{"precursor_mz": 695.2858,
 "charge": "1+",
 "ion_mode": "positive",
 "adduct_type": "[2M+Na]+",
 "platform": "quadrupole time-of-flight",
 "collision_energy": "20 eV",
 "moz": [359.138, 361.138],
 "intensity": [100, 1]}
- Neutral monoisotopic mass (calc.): 336.1485
- State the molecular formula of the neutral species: C17H21FN2O4
